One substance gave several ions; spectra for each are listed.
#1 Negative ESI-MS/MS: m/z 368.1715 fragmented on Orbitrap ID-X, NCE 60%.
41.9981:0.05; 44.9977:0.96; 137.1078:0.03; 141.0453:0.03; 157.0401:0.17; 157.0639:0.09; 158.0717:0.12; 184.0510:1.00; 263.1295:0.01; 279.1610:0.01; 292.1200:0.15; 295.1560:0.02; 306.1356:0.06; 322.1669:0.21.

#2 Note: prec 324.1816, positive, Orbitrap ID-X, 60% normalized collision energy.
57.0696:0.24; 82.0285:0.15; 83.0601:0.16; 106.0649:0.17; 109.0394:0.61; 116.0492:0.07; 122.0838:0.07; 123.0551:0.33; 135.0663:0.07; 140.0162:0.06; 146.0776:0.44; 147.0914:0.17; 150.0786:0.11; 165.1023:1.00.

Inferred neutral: 323.1733 from 368.1715 as [M+HCOO]-; 323.1743 from 324.1816 as [M+H]+
FORMULA	C18H21N5O
FRAGMENTS	from the [M+H]+ precursor, 165.1023 C9H13N2O+; 147.0914 C9H11N2+; 109.0394 C5H5N2O+; 106.0649 C7H8N+; 57.0696 C4H9+
SMILES	Cn1cc(C(=O)Nc2cccc(-c3cn[nH]c3)c2)c(C(C)(C)C)n1
